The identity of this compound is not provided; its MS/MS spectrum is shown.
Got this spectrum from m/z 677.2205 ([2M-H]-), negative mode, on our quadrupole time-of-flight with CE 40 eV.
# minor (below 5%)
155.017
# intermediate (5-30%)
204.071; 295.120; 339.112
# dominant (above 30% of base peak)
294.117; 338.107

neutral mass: 339.1140
precursor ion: C32H41N2O10S2-
fragments: 338.107 C16H20NO5S-, 294.117 C15H20NO3S-, 204.071 C8H14NO3S-
formula: C16H21NO5S
rdbe: 7
groups: carboxylic acid; sulfonamide; benzene ring; morpholine
smiles: Cc1ccc(S(=O)(=O)N2CC3(CCC3)OCC2C)cc1C(=O)O
